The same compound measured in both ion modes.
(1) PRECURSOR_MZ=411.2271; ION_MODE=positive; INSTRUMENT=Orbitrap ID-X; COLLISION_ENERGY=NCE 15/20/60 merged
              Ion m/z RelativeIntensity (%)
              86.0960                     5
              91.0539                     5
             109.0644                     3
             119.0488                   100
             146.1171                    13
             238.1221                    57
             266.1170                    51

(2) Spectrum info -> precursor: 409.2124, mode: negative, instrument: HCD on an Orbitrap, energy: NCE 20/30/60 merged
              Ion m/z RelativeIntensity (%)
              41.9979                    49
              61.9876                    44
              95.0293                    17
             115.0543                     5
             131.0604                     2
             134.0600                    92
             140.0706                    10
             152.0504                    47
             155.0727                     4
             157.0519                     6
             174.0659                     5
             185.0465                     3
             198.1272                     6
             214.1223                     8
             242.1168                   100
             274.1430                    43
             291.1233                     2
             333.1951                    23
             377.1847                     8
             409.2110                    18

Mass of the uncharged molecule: 410.2198 from 411.2271 as [M+H]+; 410.2197 from 409.2124 as [M-H]-.
1. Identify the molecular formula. C24H30N2O4
2. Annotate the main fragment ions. from the [M+H]+ precursor, 266.1170 C17H16NO2+, 238.1221 C16H16NO+, 146.1171 C7H16NO2+, 119.0488 C8H7O+, 86.0960 C5H12N+
3. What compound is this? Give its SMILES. COC(=O)C(CC(C)C)NC(=O)C(Cc1ccccc1)NC(=O)c1ccc(C)cc1
